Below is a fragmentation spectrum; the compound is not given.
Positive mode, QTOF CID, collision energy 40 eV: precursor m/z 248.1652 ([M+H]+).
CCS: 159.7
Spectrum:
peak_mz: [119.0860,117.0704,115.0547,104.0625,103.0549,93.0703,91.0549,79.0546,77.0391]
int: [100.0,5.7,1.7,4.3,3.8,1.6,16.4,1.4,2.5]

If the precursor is [M+H]+, then M = 248.1652 - 1.0073 = 247.1579 Da.
My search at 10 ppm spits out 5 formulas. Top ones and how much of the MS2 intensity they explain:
C8H21N7S 0.0 ppm, 2%
C15H21NO2 +2.8 ppm, 100%
C8H18FN7O +9.1 ppm, 83%
best_formula=C15H21NO2 ppm_error=+2.8 rdbe=6
Which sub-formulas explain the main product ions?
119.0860 C9H11+, loss of C6H11NO2
117.0704 C9H9+, loss of C6H13NO2
104.0625 C8H8+, loss of C7H14NO2
103.0549 C8H7+, loss of C7H15NO2
91.0549 C7H7+, loss of C8H15NO2; benzyl/tropylium
Best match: Cc1ccc(CN2CCC(C(=O)O)CC2)cc1C [C15H21NO2]
